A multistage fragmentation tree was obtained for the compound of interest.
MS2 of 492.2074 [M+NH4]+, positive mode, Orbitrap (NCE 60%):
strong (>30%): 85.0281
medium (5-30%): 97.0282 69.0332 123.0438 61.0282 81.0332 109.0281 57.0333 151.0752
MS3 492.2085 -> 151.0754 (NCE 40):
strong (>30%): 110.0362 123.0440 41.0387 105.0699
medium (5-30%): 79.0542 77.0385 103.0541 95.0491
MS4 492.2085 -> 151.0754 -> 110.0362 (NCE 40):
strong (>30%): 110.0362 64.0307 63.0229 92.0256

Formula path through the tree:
C21H34NO12+ -(C12H23NO10)-> C9H11O2+ -(C3H5)-> C6H6O2+
1. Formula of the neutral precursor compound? C21H30O12
2. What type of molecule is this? Carbohydrates and carbohydrate conjugates
3. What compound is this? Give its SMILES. c1(O)cc(CC=C)ccc1OC1OC(COC2OC(CO)C(O)C(O)C2O)C(O)C(O)C1O
4. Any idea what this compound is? beta-D-Glucopyranoside, 2-hydroxy-4-(2-propen-1-yl)phenyl 6-O-beta-D-glucopyranosyl-
